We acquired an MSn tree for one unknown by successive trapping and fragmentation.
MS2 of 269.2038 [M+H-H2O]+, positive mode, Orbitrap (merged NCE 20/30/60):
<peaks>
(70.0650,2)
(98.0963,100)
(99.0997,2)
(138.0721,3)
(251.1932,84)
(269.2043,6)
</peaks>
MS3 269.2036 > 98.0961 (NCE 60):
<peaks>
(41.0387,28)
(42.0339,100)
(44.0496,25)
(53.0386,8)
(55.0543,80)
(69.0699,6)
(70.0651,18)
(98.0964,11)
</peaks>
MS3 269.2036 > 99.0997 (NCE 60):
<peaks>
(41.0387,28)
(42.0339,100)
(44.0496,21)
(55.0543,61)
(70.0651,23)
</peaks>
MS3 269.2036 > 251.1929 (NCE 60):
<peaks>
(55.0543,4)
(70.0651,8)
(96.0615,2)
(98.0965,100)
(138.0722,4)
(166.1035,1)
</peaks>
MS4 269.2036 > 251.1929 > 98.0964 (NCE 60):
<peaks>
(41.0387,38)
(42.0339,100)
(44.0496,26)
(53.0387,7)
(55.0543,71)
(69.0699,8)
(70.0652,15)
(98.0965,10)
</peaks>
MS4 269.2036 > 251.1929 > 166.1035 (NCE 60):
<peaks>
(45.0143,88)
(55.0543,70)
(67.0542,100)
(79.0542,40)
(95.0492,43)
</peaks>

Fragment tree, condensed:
C13H26BN2O3+ -(C7H14BNO3)-> C6H12N+
C13H26BN2O3+ -(H2O)-> C13H24BN2O2+ -(C7H12BNO2)-> C6H12N+
C13H26BN2O3+ -(H2O)-> C13H24BN2O2+ -(C5H11N)-> C8H13BNO2+
Formula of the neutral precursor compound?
C13H27BN2O4
Enter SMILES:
NC(CCCCB(O)O)(CCN1CCCCC1)C(=O)O
Common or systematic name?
Arginase inhibitor 1
